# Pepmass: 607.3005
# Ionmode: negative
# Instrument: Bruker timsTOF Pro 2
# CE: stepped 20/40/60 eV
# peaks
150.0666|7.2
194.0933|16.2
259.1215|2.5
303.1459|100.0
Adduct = [2M-H]-
Formula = C15H20N4O3
Smiles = C(=O)(NCc1c(C)noc1C)c1n[nH]c2c1CC(C)OC2C
